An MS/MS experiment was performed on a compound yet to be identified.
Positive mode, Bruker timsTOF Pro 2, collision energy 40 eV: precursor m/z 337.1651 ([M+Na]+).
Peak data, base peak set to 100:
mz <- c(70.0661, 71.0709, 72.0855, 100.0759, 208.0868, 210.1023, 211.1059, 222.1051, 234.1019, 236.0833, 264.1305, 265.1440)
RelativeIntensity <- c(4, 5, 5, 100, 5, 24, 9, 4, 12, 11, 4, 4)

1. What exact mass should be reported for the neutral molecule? 314.1743
2. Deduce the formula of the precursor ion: C17H22N4NaO2+
3. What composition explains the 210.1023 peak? C13H12N3+
4. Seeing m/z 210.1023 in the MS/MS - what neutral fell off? C4H10NNaO2
5. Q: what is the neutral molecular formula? C17H22N4O2
6. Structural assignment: CC(C)CN1CCN(Cc2nc(-c3ccccc3)no2)CC1=O
